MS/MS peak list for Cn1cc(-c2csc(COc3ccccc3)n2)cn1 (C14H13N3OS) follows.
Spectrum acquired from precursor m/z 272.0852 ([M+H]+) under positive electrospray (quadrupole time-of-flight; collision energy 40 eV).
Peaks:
105.0448 ... 5; 111.0136 ... 5; 138.0249 ... 100; 146.0711 ... 7; 178.0435 ... 10 C8H8N3S+; 179.0514 ... 36
